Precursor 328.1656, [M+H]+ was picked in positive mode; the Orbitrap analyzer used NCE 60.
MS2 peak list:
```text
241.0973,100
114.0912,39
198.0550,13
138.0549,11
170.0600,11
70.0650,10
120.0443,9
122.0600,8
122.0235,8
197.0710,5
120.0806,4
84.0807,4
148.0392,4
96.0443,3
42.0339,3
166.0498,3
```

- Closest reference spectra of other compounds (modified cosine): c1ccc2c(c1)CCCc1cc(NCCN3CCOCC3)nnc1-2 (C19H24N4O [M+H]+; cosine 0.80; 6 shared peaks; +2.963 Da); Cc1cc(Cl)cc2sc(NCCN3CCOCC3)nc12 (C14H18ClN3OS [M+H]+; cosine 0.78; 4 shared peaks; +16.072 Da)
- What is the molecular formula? C18H21N3O3
- Proposed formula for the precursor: C18H22N3O3+
- Neutral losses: C4H9NO (morpholine) to 241.0973
- Does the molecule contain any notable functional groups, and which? amide; tertiary amine; benzene ring; pyridine; morpholine
- Structure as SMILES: O1CCN(CCn2cc(C(=O)Nc3ccccc3)ccc2=O)CC1
- Structure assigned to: 1-[2-(MORPHOLIN-4-YL)ETHYL]-6-OXO-N-PHENYL-1,6-DIHYDROPYRIDINE-3-CARBOXAMIDE
